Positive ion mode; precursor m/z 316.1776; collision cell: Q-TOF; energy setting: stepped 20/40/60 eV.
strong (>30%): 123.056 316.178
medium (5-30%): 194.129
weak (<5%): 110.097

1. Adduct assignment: [M+H]+
2. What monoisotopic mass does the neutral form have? 315.1695
3. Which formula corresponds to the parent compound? C16H21N5O2
4. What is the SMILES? [nH]1nc(C(=O)N2CC3CCCC3(c3nc(C)no3)C2)c(C)c1C
